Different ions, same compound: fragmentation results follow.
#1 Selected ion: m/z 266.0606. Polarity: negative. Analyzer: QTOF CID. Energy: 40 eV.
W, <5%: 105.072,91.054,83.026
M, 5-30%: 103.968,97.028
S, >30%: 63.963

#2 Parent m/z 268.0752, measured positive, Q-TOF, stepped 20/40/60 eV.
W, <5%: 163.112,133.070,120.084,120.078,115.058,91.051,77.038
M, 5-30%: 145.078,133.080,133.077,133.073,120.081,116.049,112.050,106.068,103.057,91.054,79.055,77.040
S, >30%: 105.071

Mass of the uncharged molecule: 267.0679 from 266.0606 as [M-H]-, 267.0679 from 268.0752 as [M+H]+.
Provide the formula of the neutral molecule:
C11H13N3O3S
Assign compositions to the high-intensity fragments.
from the [M-H]- precursor, 63.963 O2S-
Proposed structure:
Cc1cccc(CS(=O)(=O)Nc2noc(C)n2)c1
